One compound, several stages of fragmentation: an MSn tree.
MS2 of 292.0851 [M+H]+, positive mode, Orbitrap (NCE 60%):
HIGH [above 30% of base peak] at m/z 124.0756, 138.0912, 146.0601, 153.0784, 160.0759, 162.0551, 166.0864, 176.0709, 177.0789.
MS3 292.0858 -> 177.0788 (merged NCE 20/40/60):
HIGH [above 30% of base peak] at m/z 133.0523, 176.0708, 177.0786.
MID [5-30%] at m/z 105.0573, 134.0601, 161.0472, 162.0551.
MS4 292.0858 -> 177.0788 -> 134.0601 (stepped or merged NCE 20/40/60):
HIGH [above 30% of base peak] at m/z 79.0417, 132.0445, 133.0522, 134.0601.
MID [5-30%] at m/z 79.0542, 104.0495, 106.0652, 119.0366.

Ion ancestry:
C11H18NO6S+ -(CH7O4S)-> C10H11NO2+ -(C2H3O)-> C8H8NO+
1. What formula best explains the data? C11H17NO6S
2. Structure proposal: c1c(NCC(O)CS(=O)(=O)O)cc(OC)cc1OC
